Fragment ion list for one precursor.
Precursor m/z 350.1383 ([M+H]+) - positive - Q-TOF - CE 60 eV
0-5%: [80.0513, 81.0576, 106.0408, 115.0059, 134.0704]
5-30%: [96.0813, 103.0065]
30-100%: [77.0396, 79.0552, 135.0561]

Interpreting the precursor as [M+H]+ gives M = 350.1383 - 1.0073, i.e. 349.1310 Da.
Formula: C16H20ClN5O2, +1.3 ppm, RDBE 9 (one of 69 candidates at 10 ppm).
Assigned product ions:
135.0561 C7H7N2O+, loss of C9H14ClN3O
103.0065 C3H4ClN2+, loss of C13H17N3O2
96.0813 C6H10N+, loss of C10H11ClN4O2
79.0552 C6H7+, loss of C10H14ClN5O2
77.0396 C6H5+, loss of C10H16ClN5O2
Which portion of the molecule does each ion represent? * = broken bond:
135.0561 *C(=O)c1cc(C2CC2)[nH]n1
103.0065 *n1cc(Cl)cn1
Result: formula C16H20ClN5O2, SMILES O=C(NC1CC(Cn2cc(Cl)cn2)CC1O)c1cc(C2CC2)[nH]n1
